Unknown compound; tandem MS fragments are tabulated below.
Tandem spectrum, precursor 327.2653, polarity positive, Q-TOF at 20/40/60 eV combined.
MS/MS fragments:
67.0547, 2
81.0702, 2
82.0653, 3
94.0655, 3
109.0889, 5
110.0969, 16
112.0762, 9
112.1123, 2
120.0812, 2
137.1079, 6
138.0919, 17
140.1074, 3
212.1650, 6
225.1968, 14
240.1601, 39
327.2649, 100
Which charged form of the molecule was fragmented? [M+H]+. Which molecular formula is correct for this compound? C18H34N2O3. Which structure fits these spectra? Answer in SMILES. CC(C)C(C)NC(=O)C1CCN(CCOCC2CCCO2)CC1.
